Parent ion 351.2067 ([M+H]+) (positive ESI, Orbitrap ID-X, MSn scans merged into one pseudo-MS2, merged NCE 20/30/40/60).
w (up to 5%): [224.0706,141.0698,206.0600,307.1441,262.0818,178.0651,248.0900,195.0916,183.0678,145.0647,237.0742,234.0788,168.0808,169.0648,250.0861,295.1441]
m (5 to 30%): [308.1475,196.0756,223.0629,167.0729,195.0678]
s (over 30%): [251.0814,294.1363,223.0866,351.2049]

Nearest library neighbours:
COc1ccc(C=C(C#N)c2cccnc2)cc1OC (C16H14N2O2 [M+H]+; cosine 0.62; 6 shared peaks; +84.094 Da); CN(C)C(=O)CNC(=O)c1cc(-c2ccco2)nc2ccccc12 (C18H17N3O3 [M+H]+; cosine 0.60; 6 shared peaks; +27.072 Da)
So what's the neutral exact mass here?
350.1994
Write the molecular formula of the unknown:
C22H26N2O2
Key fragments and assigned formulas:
294.1363 C18H18N2O2+; 251.0814 C15H11N2O2+; 223.0866 C14H11N2O+; 223.0629 C14H9NO2+; 196.0756 C13H10NO+
Structure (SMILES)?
CCCCNc1ccc(NCCCC)c2c1C(=O)c1ccccc1C2=O
So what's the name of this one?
Solvent blue 35
